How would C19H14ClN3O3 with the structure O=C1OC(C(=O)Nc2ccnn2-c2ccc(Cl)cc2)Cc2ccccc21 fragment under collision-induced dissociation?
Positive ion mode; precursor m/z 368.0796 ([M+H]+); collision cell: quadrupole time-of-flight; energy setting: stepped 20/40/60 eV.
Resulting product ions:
91.055 8
119.051 11
128.050 5
131.051 10
132.069 6
133.029 5
153.022 4
194.049 17
220.028 16
322.075 10
340.086 13
368.081 100
